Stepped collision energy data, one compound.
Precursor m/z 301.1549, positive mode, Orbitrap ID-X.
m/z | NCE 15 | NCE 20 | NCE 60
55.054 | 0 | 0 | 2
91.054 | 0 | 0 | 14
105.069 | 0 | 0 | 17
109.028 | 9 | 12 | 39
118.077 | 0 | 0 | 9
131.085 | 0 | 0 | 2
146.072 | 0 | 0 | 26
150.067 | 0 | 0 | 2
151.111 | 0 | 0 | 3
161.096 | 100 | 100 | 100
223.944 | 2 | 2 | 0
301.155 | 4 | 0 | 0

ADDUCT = [M+H]+
FRAGMENTS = 161.096 C11H13O+; 146.072 C10H10O+; 109.028 C6H5O2+
FORMULA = C17H20N2O3
SMILES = Cc1occc1C(=O)NNC(=O)c1ccc(C(C)(C)C)cc1
NAME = N'-(4-tert-butylbenzoyl)-2-methyl-3-furohydrazide
